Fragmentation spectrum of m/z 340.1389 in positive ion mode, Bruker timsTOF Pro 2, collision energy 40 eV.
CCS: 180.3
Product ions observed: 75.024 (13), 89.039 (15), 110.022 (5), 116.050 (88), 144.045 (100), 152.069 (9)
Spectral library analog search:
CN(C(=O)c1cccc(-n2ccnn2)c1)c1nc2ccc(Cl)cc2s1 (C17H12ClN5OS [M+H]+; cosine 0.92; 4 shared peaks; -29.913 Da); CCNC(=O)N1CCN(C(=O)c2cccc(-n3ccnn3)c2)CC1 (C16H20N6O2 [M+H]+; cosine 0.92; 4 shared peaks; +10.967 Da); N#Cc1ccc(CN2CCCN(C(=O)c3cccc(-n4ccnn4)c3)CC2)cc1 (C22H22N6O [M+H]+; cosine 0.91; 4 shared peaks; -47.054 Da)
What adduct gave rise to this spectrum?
[M+H]+
MONOISOTOPIC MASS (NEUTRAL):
339.1307
Which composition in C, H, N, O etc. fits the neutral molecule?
C15H16F3N5O
Which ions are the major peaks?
152.069 C6H9F3N+, 144.045 C9H6NO+, 110.022 C3H3F3N+
Total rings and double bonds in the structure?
9
Substructures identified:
amide; tertiary amine; benzene ring; pyrrolidine; trifluoromethyl
Which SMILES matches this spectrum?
O=C(NC1CCN(CC(F)(F)F)C1)c1cccc(-n2ccnn2)c1
Identify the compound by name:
3-(1H-1,2,3-triazol-1-yl)-N-[1-(2,2,2-trifluoroethyl)pyrrolidin-3-yl]benzamide
